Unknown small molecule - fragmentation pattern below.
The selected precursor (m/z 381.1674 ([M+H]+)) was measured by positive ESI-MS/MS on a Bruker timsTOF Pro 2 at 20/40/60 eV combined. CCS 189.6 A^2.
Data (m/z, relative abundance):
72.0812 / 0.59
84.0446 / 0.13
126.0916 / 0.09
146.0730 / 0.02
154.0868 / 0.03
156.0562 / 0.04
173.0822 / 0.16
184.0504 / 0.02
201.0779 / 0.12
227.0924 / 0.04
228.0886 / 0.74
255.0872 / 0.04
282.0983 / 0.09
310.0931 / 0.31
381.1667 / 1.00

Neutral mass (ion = [M+H]+): 381.1674 - 1.0073 = 380.1601 Da.
How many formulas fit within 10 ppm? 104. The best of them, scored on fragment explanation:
C19H20N6O3 +1.1 ppm, 100%
C19H28N2O2S2 +2.4 ppm, 100%
C14H21ClN10O +3.4 ppm, 100%
C13H21N10O2P +3.9 ppm, 100%
Rather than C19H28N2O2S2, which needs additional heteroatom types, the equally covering C19H20N6O3 is selected (+1.1 ppm, RDBE 13).
Annotated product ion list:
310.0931 C15H12N5O3+, loss of C4H9N
282.0983 C14H12N5O2+, loss of C5H9NO
228.0886 C11H10N5O+, loss of C8H11NO2
154.0868 C8H12NO2+, loss of C11H9N5O
126.0916 C7H12NO+, loss of C12H9N5O2
84.0446 C4H6NO+, loss of C15H15N5O2
72.0812 C4H10N+, loss of C15H11N5O3
Portions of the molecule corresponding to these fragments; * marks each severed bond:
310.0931 *C(=O)CC(*)C(=O)Nc1ccc(-n2ncc3c(=O)[nH]cnc32)cc1
228.0886 *Nc1ccc(-n2ncc3c(=O)[nH]cnc32)cc1
154.0868 *C(=O)C1CC(=O)N(CCC)C1
126.0916 *C1CC(=O)N(CCC)C1
Identified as CCCN1CC(C(=O)Nc2ccc(-n3ncc4c(=O)[nH]cnc43)cc2)CC1=O (molecular formula C19H20N6O3).
